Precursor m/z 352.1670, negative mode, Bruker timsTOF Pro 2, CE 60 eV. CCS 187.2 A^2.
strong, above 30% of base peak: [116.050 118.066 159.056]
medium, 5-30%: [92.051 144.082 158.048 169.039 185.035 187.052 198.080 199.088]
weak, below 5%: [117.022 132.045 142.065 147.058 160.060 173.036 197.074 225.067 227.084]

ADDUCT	[M-H]-
FORMULA	C20H23N3O3
SMILES	COC(=O)Nc1cccc(C(=O)N2CCC(Cc3cccnc3)CC2)c1
